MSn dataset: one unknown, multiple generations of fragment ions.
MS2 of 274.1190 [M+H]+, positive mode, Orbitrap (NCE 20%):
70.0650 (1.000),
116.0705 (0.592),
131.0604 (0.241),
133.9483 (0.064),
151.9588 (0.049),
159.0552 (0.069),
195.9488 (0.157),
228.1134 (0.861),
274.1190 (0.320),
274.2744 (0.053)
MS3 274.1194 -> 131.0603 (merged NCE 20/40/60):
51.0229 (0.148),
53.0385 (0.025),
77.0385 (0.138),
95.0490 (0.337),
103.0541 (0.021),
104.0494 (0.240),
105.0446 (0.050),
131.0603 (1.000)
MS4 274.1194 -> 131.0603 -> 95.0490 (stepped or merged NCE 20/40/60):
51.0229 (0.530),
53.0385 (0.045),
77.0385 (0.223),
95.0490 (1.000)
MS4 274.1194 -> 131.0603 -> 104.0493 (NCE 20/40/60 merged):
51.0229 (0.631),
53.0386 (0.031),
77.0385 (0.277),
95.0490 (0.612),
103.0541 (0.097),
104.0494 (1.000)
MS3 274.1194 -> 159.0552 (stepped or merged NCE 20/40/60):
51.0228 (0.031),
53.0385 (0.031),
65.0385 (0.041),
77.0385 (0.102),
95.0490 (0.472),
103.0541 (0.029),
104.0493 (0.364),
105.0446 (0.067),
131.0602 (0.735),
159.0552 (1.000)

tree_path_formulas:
C14H16N3O3+ -(C6H9NO3)-> C8H7N2+ -(CHN)-> C7H6N+
C14H16N3O3+ -(C5H9NO2)-> C9H7N2O+
Identify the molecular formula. C14H15N3O3. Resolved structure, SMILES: O=C(O)C1CCCN1C(=O)Cc1[nH]nc2ccccc12.
